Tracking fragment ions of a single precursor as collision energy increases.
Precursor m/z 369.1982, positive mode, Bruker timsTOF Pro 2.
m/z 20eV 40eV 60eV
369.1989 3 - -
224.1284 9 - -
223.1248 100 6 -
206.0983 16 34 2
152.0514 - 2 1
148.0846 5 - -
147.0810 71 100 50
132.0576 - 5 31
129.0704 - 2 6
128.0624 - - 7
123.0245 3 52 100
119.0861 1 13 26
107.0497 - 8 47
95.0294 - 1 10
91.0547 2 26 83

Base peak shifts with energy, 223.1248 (C12H16FN2O+) first, then 123.0245 (C7H4FO+) at the top of the ramp.
Q: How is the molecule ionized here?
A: [M+H]+
Q: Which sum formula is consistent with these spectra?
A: C22H25FN2O2
Q: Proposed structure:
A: O=C(c1ccccc1F)N1CCC(NC2CCCOc3ccccc32)CC1
Q: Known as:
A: 1-(2-fluorobenzoyl)-N-(2,3,4,5-tetrahydro-1-benzoxepin-5-yl)piperidin-4-amine
